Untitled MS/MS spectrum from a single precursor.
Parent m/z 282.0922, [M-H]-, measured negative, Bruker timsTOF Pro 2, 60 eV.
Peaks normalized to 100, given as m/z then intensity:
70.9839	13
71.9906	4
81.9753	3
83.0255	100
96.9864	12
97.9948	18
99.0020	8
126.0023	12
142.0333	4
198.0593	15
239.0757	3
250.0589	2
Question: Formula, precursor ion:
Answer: C12H16N3O3S-
Question: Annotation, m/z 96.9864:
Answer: C3HN2S-
Question: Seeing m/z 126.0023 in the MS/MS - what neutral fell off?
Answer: C7H12N2O2
Question: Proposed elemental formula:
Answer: C12H17N3O3S
Question: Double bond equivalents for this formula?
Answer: 6
Question: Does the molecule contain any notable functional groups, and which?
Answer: amide; alcohol; pyrrolidine; thiazole
Question: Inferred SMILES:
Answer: C(C)(=O)Nc1nc(C(=O)N2CCC(O)C2(C)C)cs1
